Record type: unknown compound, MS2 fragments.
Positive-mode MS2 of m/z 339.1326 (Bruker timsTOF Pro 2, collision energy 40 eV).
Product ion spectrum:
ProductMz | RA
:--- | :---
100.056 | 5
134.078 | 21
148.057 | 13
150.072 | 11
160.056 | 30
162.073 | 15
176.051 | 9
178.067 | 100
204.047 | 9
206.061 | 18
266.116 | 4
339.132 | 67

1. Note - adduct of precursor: [M+H]+
2. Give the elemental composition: C17H17F3N2O2
3. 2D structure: Cc1cc(F)c2nc(O)cc(C(=O)N3CCC(C(F)F)CC3)c2c1
4. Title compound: 4-[4-(difluoromethyl)piperidine-1-carbonyl]-8-fluoro-6-methylquinolin-2-ol
